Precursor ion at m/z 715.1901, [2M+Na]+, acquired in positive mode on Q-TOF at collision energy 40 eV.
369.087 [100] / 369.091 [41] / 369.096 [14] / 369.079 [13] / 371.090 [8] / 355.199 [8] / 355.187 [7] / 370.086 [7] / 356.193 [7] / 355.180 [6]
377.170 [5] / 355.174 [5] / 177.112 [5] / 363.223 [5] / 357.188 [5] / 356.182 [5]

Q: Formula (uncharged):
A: C17H18N2O4S
Q: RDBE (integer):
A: 10
Q: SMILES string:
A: CC(C(=O)O)c1ccc(NC(=O)c2csc(C3CCCO3)n2)cc1
